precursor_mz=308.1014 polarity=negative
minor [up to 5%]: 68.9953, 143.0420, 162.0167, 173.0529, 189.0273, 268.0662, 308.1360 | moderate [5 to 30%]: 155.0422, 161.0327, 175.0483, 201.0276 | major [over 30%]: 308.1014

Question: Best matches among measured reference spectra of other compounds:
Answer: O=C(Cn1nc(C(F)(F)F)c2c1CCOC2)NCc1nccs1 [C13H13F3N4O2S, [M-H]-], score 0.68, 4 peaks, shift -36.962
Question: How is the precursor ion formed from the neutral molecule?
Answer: [M-H]-
Question: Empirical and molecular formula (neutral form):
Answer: C15H14F3N3O
Question: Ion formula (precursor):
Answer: C15H13F3N3O-
Question: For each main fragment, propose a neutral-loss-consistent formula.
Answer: 201.0276 C8H4F3N2O-, 175.0483 C7H6F3N2-, 161.0327 C6H4F3N2-, 155.0422 C7H5F2N2-
Question: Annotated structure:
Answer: O=C(CNc1ccc(C(F)(F)F)cn1)NCc1ccccc1
Question: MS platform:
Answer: Orbitrap ID-X
Question: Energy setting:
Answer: NCE 20
